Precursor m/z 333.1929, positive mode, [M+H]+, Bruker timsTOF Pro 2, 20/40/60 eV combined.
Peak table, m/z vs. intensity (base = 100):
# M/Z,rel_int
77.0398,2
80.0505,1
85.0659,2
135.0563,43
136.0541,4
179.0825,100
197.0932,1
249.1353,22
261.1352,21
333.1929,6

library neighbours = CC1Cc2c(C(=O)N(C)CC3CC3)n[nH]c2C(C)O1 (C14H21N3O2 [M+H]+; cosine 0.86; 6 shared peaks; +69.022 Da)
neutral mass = 332.1848
formula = C17H24N4O3
precursor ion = C17H25N4O3+
fragments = 249.1353 C12H17N4O2+, 179.0825 C9H11N2O2+, 135.0563 C7H7N2O+
smiles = CC1Cc2c(C(=O)N(CCC#N)C3CCOCC3)n[nH]c2C(C)O1
